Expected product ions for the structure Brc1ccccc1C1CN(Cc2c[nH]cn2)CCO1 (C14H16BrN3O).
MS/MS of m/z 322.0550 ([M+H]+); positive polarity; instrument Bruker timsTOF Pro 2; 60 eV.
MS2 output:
+++ (> 30 %): 81.0459 [C4H5N2+] 130.0656 [C9H8N+]. ++ (5–30 %): 91.0547 [C7H7+] 103.0544 [C8H7+] 104.0627 [C8H8+] 115.0549 [C9H7+] 117.0574 117.0705 [C9H9+] 118.0663 119.0733 128.0640 [C10H8+] 132.0810 [C9H10N+] 144.0809 [C10H10N+] 168.9659 [C7H6Br+]. + (≤ 5 %): 77.0401 [C6H5+] 90.0476 [C7H6+] 102.0470 [C8H6+] 116.0630 [C9H8+] 143.0728 [C10H9N+] 197.9927 [C8H9BrN+].
Ion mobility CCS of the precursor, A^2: 163.6
